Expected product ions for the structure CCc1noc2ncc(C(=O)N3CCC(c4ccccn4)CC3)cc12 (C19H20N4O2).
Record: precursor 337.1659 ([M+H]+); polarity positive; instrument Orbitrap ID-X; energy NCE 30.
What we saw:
146.0964=20%
147.0188=71%
161.1073=16%
163.1230=96%
175.0503=100%
177.0659=5%
189.1023=2%
309.1348=65%
337.1660=16%
